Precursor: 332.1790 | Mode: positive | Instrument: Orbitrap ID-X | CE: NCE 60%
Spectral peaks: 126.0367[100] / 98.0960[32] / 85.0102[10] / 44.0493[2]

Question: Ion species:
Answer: [M+H]+
Question: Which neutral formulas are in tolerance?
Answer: C18H25N3OS (-0.3 ppm), C12H24F3N3O4 (-0.5 ppm), C17H27ClFNO2 (+0.9 ppm), C20H26ClNO (+4.3 ppm); 17 CHNOPSFCl formulas within 5 ppm
Question: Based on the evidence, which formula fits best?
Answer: C18H25N3OS
Question: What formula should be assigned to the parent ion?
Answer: C18H26N3OS+
Question: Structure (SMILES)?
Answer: Cc1cc(OCC2CCCN(Cc3sc(C)nc3C)C2)ccn1
